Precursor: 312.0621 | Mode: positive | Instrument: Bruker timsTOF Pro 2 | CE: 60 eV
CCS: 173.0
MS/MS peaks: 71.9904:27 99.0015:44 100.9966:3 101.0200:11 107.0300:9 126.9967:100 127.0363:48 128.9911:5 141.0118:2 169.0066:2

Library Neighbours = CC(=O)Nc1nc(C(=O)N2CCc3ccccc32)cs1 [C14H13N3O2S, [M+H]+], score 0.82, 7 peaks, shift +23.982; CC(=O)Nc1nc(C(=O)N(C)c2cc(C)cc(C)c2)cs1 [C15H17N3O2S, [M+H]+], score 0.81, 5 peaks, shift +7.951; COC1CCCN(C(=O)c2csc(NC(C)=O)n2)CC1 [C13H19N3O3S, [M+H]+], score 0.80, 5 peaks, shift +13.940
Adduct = [M+H]+
Neutral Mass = 311.0540
Formula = C13H11F2N3O2S
Smiles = CC(=O)Nc1nc(C(=O)NCc2cc(F)cc(F)c2)cs1
Name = N-[(3,5-difluorophenyl)methyl]-2-acetamido-1,3-thiazole-4-carboxamide
